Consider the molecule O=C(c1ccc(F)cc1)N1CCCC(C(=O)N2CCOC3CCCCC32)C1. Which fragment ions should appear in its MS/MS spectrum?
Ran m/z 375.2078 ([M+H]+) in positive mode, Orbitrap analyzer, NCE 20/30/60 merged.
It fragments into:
mz         Height     Ion
================================
113.0399   3
123.0242   100        C7H4FO+
142.1227   3          C8H16NO+
206.0977   12         C12H13FNO+
234.0926   62         C13H13FNO2+
375.2075   12         C21H28FN2O3+
